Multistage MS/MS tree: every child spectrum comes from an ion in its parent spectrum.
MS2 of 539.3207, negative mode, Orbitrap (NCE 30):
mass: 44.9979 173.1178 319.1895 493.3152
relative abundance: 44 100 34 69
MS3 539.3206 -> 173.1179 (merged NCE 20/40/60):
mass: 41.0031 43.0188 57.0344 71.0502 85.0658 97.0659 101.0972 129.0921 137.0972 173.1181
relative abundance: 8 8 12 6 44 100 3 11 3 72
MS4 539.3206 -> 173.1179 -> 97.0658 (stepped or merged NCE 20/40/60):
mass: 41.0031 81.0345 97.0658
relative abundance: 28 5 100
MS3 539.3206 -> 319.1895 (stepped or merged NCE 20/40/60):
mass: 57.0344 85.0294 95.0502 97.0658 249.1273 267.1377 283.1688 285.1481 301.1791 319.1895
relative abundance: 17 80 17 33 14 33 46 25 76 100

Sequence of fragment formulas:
C29H47O9- -(C20H30O6)-> C9H17O3- -(C3H8O2)-> C6H9O-
C29H47O9- -(C10H20O5)-> C19H27O4-
adduct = [M+HCOO]-
formula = C28H46O7
np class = Terpenoids; Steroids; Ecdysteroids
name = Makisteron-A
smiles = CC(CC(O)C(C)(O)C1CCC2(O)C3=CC(=O)C4CC(O)C(O)CC4(C)C3CCC12C)C(C)(C)O
reported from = Taxus cuspidata, Rhaponticum carthamoides, Tinospora hainanensis, among others
